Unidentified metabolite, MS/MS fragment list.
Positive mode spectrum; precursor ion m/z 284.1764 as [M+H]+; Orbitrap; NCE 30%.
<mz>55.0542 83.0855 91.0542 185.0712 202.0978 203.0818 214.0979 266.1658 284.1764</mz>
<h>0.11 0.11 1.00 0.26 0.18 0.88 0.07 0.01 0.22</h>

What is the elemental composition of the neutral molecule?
C17H21N3O
What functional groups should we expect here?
amide, benzene ring, pyrrolidine, pyrazole
Translate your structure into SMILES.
CC1(C)CCCN1C(=O)c1ccn(Cc2ccccc2)n1
